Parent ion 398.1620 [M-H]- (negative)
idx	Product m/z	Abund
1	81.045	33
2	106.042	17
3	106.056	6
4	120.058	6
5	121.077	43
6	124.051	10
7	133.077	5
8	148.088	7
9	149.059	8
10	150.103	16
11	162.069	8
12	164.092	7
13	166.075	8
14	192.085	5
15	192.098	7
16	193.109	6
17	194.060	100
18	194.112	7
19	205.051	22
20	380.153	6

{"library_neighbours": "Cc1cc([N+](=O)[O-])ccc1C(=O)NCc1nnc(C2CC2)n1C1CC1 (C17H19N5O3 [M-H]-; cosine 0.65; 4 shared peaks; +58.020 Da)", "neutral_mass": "399.1695", "formula": "C23H21N5O2", "fragments": "380.153 C23H18N5O-; 162.069 C8H8N3O-; 148.088 C8H10N3-; 121.077 C7H9N2-; 106.042 C5H4N3-", "smiles": "N#Cc1ccccc1-c1ccccc1C(=O)N1CCCC(c2n[nH]cc2C(N)=O)C1", "instrument": "Bruker timsTOF Pro 2", "collision_energy": "60 eV", "ccs": "218.0"}
